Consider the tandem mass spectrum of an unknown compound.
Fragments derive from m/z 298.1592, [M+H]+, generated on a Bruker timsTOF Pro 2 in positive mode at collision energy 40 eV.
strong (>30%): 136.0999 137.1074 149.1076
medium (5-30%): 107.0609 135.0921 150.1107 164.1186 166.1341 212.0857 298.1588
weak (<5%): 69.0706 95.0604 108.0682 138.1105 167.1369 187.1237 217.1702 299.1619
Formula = C14H23N3O2S
Name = rac-(1R,2R)-N-(2-{5H,6H,7H,8H-imidazo[1,2-a]pyridin-2-yl}ethyl)-1,2-dimethylcyclopropane-1-sulfonamide
Smiles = CC1CC1(C)S(=O)(=O)NCCc1cn2c(n1)CCCC2
